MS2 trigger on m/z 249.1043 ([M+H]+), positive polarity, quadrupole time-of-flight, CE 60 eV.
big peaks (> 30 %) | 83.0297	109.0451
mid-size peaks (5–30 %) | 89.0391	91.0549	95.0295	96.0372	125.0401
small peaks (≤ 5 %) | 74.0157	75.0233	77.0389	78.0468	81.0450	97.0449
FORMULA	C13H13FN2O2
SMILES	Cc1ccc(OCc2nc(C3CC3)no2)cc1F
